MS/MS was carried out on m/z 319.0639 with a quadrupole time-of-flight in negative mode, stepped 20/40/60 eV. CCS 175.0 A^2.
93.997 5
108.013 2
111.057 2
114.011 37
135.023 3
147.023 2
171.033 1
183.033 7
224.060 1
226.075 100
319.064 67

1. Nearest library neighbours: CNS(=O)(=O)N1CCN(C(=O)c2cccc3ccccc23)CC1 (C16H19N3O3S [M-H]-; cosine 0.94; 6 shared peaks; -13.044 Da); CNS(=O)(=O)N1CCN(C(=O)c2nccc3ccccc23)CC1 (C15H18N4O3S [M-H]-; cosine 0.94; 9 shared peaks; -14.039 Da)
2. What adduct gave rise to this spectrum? [M-H]-
3. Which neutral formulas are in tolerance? C11H17ClN4O3S (+0.6 ppm), C9H14ClFN8S (-7.2 ppm), C8H21ClN4O3S2 (-9.9 ppm); 82 CHNOPSFCl formulas within 10 ppm
4. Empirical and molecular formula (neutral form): C11H17ClN4O3S
5. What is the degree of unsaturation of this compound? 5
6. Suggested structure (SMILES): CNS(=O)(=O)N1CCN(C(=O)c2cc(Cl)cn2C)CC1
